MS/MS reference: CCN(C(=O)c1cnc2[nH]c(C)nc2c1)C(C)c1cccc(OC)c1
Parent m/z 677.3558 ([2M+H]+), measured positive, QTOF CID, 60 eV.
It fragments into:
339.1821 ... 100,
205.1073 ... 71,
162.0661 ... 48,
178.1238 ... 22,
177.0775 ... 4,
189.0789 ... 4
Ion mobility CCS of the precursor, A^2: 257.6
